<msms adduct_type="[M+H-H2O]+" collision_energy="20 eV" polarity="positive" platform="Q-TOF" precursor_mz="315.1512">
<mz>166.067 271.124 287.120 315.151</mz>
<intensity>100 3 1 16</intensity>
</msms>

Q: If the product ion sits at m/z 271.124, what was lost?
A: C2H4O
Q: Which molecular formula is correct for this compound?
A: C18H21FN2O3
Q: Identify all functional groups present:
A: amide; alcohol; aniline nitrogen; benzene ring; aryl fluoride
Q: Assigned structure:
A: CCOc1ccc(NC(=O)c2ccc(N(C)C)cc2F)cc1CO
